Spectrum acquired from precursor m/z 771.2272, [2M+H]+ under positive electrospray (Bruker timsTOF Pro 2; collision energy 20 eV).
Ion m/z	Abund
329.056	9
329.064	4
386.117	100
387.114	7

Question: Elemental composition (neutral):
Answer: C19H19N3O4S
Question: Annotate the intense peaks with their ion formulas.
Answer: 386.117 C19H20N3O4S+
Question: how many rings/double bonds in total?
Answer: 12
Question: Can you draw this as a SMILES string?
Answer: O=C1CCc2cc(S(=O)(=O)Nc3cccc(C(=O)NC4CC4)c3)ccc2N1
